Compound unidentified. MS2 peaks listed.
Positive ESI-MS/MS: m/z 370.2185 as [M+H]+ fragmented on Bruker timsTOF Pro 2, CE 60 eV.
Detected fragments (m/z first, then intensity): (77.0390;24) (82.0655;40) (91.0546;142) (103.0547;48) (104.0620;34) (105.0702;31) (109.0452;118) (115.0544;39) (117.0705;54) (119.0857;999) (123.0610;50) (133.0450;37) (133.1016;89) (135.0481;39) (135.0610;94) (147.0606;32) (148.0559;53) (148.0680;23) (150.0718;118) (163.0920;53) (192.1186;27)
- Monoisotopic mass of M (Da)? 369.2104
- Best-matching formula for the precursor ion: C23H29FNO2+
- Fragmentation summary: 163.0920 C11H12F+; 150.0718 C9H9FN+; 135.0610 C9H8F+; 133.1016 C10H13+; 123.0610 C8H8F+; 119.0857 C9H11+; 109.0452 C7H6F+; 91.0546 C7H7+
- What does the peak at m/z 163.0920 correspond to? C11H12F+
- If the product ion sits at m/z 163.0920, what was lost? C12H17NO2
- Signature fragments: 109.0452 = fluorobenzyl, 91.0546 = benzyl/tropylium
- Formula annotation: C23H28FNO2
- Ring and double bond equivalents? 10
- Functional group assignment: amide, alcohol, benzene ring, piperidine, aryl fluoride
- Structure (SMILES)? Cc1ccc(CCC(=O)N2CCC(O)(Cc3cccc(F)c3)CC2)c(C)c1
